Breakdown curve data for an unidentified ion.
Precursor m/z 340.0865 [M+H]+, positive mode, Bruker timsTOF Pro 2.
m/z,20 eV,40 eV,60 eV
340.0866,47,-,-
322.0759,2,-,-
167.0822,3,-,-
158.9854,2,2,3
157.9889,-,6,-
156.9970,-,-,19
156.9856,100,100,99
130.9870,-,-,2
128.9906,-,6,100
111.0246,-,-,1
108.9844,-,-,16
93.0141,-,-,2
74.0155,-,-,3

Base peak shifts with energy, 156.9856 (C7H3ClFO+) first, then 128.9906 (C6H3ClF+) at the top of the ramp.
Major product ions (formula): 156.9856 C7H3ClFO+; 128.9906 C6H3ClF+; 108.9844 C6H2Cl+. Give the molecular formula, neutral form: C15H15ClFN3O3. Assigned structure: O=C(NCc1nnc(C2CCCOC2)o1)c1ccc(F)cc1Cl. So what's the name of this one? 2-chloro-4-fluoro-N-{[5-(oxan-3-yl)-1,3,4-oxadiazol-2-yl]methyl}benzamide.
